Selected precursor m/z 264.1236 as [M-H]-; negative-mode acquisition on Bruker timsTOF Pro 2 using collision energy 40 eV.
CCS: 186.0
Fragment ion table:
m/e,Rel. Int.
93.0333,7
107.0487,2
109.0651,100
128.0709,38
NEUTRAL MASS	265.1314
FRAGMENTS	128.0709 C6H10NO2-, 109.0651 C7H9O-, 93.0333 C6H5O-
FORMULA	C14H19NO4
GROUPS	carboxylic acid, amide, piperidine, furan
SMILES	Cc1ccc(CCC(=O)N2CCCC(C(=O)O)C2)o1
